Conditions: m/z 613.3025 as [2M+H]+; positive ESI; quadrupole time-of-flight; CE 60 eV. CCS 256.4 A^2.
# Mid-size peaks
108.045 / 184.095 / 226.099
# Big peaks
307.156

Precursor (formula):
C36H37N8O2+
What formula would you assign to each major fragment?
307.156 C18H19N4O+, 226.099 C13H12N3O+, 108.045 C6H6NO+
Elemental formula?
C18H18N4O
Compound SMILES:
Cn1cccc1C(=O)N1CCc2c(cnn2-c2ccccc2)C1
